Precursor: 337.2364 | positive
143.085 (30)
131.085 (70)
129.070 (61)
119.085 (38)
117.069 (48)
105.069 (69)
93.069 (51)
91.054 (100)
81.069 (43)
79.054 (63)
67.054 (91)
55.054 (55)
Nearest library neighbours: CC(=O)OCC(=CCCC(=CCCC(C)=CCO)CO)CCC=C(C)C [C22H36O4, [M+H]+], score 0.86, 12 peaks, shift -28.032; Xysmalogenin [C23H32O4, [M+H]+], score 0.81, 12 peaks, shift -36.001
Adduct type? [M+H-H2O]+
Formulas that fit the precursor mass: C14H35N4O4P (+0.3 ppm), C13H31FN6O4 (+1.7 ppm), C20H34O5 (-2.6 ppm), C13H34N6O3S (-4.6 ppm); 12 CHNOPSFCl formulas within 5 ppm
Empirical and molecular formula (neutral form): C20H34O5
To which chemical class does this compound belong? Fatty Acyls / Eicosanoids
Substructure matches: carboxylic acid, alcohol
Annotation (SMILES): CCCCCC(O)C=CC1C(O)CC(O)C1CC=CCCCC(=O)O
What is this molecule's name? (Z)-7-[(1R,3R,5S)-3,5-dihydroxy-2-[(E,3S)-3-hydroxyoct-1-enyl]cyclopentyl]hept-5-enoic acid
Which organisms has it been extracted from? Larix sibirica, Homo sapiens, Allium sativum, Allium cepa and others
Instrument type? Orbitrap ID-X
Energy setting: NCE 60
